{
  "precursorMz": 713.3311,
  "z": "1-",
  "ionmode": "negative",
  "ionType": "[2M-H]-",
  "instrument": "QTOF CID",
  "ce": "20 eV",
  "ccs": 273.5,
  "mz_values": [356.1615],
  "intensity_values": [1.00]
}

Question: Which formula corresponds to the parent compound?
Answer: C19H23N3O4
Question: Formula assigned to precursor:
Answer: C38H45N6O8-
